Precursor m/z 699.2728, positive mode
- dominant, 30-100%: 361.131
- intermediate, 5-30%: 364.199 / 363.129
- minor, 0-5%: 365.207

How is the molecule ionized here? [2M+Na]+. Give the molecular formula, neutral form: C15H22N4O3S. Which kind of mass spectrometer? Bruker timsTOF Pro 2. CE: 40 eV. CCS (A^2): 258.2.
